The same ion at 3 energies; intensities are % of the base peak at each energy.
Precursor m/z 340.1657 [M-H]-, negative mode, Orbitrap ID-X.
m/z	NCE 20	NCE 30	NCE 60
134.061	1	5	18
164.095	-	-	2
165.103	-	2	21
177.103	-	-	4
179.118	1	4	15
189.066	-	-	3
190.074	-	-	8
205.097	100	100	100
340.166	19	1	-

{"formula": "C19H23N3O3", "smiles": "CC(=O)c1cccc(NC(=O)Cn2c(C)nc(C(C)(C)C)cc2=O)c1"}
